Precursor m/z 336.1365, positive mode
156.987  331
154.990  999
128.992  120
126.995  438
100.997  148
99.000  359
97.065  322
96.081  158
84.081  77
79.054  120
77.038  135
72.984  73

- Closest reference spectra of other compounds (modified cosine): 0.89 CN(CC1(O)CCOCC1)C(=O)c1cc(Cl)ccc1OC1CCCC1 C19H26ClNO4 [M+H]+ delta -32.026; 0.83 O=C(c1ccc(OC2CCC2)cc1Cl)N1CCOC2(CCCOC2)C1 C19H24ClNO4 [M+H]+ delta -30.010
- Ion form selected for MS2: [M+H-CH3OH]+
- What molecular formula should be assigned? C19H26ClNO4
- Which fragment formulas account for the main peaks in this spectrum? 154.990 C7H4ClO2+, 126.995 C6H4ClO+, 99.000 C5H4Cl+
- Best-matching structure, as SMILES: COC1(CNC(=O)c2cc(Cl)ccc2OC2CCCC2)CCOCC1
- Exam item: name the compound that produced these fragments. 5-chloro-2-(cyclopentyloxy)-N-[(4-methoxyoxan-4-yl)methyl]benzamide
- Instrument: Bruker timsTOF Pro 2
- CE: 60 eV
- CCS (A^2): 181.9
